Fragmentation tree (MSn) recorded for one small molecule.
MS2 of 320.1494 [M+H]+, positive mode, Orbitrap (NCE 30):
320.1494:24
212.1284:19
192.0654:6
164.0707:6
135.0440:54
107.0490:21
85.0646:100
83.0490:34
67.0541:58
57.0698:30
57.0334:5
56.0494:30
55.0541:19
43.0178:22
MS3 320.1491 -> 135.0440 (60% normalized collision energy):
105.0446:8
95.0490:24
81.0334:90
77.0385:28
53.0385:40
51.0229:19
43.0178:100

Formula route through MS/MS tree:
C17H22NO5+ -(C9H15NO3)-> C8H7O2+
1. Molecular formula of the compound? C17H21NO5
2. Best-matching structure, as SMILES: O=C(C1COc2ccccc2O1)N1CC(OCC2CCOC2)C1
